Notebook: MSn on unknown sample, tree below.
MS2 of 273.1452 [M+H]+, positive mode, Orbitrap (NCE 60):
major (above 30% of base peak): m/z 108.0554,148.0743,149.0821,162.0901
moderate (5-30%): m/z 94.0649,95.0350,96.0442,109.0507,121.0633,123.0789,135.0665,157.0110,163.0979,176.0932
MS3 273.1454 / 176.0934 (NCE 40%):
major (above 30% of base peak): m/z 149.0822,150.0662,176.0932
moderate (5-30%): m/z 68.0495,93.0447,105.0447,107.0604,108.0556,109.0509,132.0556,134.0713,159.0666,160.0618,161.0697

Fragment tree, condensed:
C13H17N6O+, minus C5H7NO gives C8H10N5+
formula	C13H16N6O
smiles	Cc1cc(CN(C)c2c(C)c(C)nc3ncnn23)no1
